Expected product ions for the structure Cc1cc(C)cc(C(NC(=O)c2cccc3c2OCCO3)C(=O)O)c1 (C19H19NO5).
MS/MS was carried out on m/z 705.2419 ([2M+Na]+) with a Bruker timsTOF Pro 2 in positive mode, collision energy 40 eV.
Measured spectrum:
>30%: 364.116 [C19H19NNaO5+]. 5-30%: 202.048 [C9H9NNaO3+],320.126 [C18H19NNaO3+]. <5%: 203.032.
